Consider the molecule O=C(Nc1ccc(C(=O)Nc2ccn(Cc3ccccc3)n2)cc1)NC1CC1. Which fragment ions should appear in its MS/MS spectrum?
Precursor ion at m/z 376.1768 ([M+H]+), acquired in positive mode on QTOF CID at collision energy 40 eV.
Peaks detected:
91.0545 100 C7H7+
120.0448 29 C7H6NO+
146.0241 6 C8H4NO2+
203.0819 6 C11H11N2O2+
275.1302 3 C17H15N4+
301.1089 8 C18H13N4O+
Ion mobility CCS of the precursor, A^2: 203.1
